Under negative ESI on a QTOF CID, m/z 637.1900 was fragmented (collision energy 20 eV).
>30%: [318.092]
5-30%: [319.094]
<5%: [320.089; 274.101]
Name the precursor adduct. [2M-H]-. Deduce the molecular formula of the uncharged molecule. C15H17N3O3S. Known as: 6-{[2-(5-ethyl-1,3-thiazol-2-yl)ethyl]carbamoyl}-2-methylpyridine-3-carboxylic acid. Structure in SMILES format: CCc1cnc(CCNC(=O)c2ccc(C(=O)O)c(C)n2)s1.
